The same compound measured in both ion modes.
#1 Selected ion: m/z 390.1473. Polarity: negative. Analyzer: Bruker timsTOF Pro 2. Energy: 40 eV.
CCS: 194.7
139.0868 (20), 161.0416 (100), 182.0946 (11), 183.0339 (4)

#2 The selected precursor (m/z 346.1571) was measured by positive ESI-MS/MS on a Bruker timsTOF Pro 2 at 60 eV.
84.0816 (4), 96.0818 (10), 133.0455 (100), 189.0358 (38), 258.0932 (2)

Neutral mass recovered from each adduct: 345.1491 from 390.1473 as [M+HCOO]-, 345.1498 from 346.1571 as [M+H]+.
FORMULA: C18H20FN3O3
FRAGMENTS: from the [M+H]+ precursor, 189.0358 C11H6FO2+; 133.0455 C9H6F+; 96.0818 C6H10N+; 84.0816 C5H10N+
SMILES: c1cc(-c2ccc(F)cc2)oc1C(=O)NC1CCN(CC(N)=O)CC1
